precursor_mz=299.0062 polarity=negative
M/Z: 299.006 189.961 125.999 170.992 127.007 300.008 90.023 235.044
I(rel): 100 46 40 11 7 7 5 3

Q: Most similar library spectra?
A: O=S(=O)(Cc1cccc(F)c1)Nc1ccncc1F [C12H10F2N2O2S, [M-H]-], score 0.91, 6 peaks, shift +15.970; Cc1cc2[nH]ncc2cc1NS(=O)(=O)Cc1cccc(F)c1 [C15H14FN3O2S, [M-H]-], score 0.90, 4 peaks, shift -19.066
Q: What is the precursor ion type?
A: [M-H]-
Q: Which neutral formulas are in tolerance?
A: C12H10ClFN2O2S (-0.3 ppm), C11H9ClN2O6 (-4.8 ppm), C9H10F2O7S (+6.5 ppm); 74 CHNOPSFCl formulas within 10 ppm
Q: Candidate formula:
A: C12H10ClFN2O2S
Q: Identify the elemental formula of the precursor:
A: C12H9ClFN2O2S-
Q: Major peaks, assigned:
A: 189.961 C5H3ClN2O2S-; 170.992 C7H4FO2S-; 90.023 C5H2N2-
Q: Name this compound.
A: N-(4-chloropyridin-2-yl)-1-(3-fluorophenyl)methanesulfonamide
Q: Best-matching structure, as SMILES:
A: O=S(=O)(Cc1cccc(F)c1)Nc1cc(Cl)ccn1
Q: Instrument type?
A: Bruker timsTOF Pro 2
Q: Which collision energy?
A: 20 eV
Q: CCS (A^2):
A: 161.5
